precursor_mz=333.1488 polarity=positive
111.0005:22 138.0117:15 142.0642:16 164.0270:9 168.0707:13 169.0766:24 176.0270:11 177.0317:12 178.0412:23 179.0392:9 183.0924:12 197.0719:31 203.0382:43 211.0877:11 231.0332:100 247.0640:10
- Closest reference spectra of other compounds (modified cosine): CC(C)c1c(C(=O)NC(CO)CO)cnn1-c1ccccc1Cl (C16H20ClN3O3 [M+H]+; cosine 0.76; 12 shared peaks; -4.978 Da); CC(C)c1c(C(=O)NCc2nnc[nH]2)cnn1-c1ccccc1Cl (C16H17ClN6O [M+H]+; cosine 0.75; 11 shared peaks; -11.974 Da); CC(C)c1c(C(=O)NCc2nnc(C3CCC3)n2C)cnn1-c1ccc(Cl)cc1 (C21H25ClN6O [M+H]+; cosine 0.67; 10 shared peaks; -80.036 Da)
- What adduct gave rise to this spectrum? [M+H]+
- Formula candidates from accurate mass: C15H26ClN2O2P (-1.6 ppm), C17H21ClN4O (+3.4 ppm), C20H17FN4 (-6.6 ppm); 56 CHNOPSFCl formulas within 10 ppm
- Molecular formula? C17H21ClN4O
- Top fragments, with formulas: 231.0332 C12H8ClN2O+, 203.0382 C11H8ClN2+, 169.0766 C11H9N2+
- What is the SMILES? CC(C)c1c(C(=O)N2CCC(N)C2)cnn1-c1cccc(Cl)c1
- Name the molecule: (3S)-1-[1-(3-chlorophenyl)-5-(propan-2-yl)-1H-pyrazole-4-carbonyl]pyrrolidin-3-amine
- Instrument: Bruker timsTOF Pro 2
- Collision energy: 60 eV
- CCS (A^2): 181.8
